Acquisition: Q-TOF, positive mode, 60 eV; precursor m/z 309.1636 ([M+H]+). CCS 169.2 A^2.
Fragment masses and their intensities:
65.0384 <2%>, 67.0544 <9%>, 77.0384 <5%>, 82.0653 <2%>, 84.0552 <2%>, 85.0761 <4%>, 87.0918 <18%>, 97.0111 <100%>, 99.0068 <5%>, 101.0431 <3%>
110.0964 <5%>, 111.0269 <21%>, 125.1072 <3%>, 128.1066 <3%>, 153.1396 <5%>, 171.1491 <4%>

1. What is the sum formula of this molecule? C16H24N2O2S
2. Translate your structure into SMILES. C1CCC(O)C1N1CCN(C(=O)CCc2ccsc2)CC1
